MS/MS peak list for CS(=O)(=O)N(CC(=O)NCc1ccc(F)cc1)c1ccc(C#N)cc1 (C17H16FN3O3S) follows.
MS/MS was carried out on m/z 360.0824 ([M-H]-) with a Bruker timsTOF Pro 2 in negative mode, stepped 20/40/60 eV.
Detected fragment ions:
63.963:16[O2S-] 78.973:28 78.985:65[CH3O2S-] 93.996:22[CH4NO2S-] 94.000:15 95.028:10 102.035:51[C7H4N-] 116.050:98[C8H6N-] 117.047:20 131.060:12 225.084:43[C14H10FN2-] 242.029:24[C10H9FNO3S-] 265.079:36[C16H10FN2O-] 280.091:100 282.105:70[C16H13FN3O-] 282.116:14
Collision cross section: 186.8
